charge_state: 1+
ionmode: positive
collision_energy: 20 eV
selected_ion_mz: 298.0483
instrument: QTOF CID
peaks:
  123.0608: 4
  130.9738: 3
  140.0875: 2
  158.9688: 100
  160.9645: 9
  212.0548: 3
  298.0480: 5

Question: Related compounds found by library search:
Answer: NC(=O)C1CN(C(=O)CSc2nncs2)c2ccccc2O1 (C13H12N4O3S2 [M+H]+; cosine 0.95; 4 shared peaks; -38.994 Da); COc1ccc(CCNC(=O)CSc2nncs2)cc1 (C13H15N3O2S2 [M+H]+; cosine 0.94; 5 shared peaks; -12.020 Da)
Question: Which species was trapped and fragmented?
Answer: [M+H]+
Question: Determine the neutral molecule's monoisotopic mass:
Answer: 297.0406
Question: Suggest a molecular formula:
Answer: C12H12FN3OS2
Question: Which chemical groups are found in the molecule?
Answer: amide, thioether, benzene ring, aryl fluoride
Question: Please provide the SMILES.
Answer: O=C(CSc1nncs1)NCCc1ccccc1F
